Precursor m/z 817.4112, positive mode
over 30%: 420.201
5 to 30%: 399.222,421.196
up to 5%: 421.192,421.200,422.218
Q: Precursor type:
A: [2M+Na]+
Q: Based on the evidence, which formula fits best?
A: C21H27N5O3
Q: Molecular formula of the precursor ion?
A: C42H54N10NaO6+
Q: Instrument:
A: Bruker timsTOF Pro 2
Q: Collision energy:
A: 20 eV
Q: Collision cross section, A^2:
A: 282.2
